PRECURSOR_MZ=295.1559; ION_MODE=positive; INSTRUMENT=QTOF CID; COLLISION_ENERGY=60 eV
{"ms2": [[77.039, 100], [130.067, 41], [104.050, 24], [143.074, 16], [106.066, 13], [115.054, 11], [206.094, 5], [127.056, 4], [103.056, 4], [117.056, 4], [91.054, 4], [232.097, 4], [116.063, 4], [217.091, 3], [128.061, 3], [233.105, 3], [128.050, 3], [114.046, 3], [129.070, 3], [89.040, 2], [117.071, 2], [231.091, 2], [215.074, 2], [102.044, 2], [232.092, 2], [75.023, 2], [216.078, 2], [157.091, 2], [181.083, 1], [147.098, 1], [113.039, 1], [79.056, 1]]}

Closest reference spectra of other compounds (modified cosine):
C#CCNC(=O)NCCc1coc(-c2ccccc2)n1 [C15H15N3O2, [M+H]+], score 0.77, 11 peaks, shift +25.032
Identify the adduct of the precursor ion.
[M+H]+
Formulas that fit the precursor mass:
C17H18N4O (+1.9 ppm), C13H23FO6 (+2.6 ppm), C9H22N6O3S (+4.1 ppm), C14H28ClO2P (-9.9 ppm); 22 CHNOPSFCl formulas within 10 ppm
Neutral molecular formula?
C17H18N4O
Key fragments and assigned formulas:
130.067 C9H8N+, 115.054 C9H7+, 106.066 C7H8N+, 104.050 C7H6N+, 77.039 C6H5+
Notable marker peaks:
91.054 = benzyl/tropylium, 77.039 = phenyl
Detected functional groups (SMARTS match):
alcohol, aniline nitrogen, benzene ring
Predicted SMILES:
CC(Nc1cccc(CO)c1)c1cn(-c2ccccc2)nn1
